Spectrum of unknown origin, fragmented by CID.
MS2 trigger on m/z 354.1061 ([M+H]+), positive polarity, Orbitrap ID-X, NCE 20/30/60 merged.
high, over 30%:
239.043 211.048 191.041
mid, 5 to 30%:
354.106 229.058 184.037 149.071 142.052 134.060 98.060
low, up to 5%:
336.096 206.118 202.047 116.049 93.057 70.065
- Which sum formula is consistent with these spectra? C16H14F3N3O3
- functional_groups: carboxylic acid; amide; benzene ring; pyrrolidine; pyrazole; trifluoromethyl
- Elucidated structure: O=C(O)C1CCN(C(=O)c2cccc(-n3ccc(C(F)(F)F)n3)c2)C1
